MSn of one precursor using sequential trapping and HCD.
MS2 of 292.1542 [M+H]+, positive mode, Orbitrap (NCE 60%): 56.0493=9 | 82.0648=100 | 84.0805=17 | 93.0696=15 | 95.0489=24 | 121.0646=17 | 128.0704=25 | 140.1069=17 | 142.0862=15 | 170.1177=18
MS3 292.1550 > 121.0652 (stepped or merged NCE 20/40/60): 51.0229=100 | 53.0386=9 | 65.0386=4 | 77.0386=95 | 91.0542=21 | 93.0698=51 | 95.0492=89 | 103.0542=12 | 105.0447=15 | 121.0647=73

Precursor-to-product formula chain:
C16H22NO4+ -(C8H13NO3)-> C8H9O+
Question: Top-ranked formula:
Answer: C16H21NO4
Question: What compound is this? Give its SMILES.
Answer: CC(Oc1ccccc1)C(=O)N1CCC(CC(=O)O)CC1
